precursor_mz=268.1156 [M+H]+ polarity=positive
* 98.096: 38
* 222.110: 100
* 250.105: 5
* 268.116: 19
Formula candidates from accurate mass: C11H16F3NO3 (+0.4 ppm), C9H13N7O3 (+1.3 ppm), C14H18FNOS (-3.7 ppm), C14H15F2NO2 (+4.6 ppm); 8 CHNOPSFCl formulas within 5 ppm. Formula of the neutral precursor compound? C11H16F3NO3. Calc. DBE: 3. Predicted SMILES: CC1(C(=O)O)CCCN(C(=O)CCC(F)(F)F)C1. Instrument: Orbitrap ID-X. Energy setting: NCE 20.
